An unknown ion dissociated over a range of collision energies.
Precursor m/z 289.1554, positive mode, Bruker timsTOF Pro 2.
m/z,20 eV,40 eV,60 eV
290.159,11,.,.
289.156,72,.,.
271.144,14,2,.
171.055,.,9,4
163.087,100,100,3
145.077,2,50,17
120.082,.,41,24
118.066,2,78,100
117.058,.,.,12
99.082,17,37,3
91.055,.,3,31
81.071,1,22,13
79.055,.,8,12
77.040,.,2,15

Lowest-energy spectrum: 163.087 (C9H11N2O+) on top. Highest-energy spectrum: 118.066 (C8H8N+) on top.
ADDUCT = [M+H]+
FORMULA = C16H20N2O3
SMILES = CC1CCOC(C(=O)N2CCNC(=O)c3ccccc32)C1
